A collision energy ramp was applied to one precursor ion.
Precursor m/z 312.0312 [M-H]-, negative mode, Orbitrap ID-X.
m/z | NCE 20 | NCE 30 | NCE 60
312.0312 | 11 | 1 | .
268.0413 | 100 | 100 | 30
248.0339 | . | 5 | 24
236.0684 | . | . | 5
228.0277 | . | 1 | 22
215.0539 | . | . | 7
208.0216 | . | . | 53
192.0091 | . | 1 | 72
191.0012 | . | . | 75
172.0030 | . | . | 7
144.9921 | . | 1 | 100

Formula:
C14H10F3NO2S
Q: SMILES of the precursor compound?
Nc1cc(C(F)(F)F)ccc1Sc1ccccc1C(=O)O
Exam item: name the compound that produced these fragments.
2-{[2-amino-4-(trifluoromethyl)phenyl]sulfanyl}benzoic acid
